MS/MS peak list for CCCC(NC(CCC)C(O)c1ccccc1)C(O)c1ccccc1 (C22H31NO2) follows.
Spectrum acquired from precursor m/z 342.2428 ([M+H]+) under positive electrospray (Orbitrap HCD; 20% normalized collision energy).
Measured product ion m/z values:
strong (>30%): 342.242 162.128 306.221
medium (5-30%): 324.232 180.138 145.101
weak (<5%): 163.112
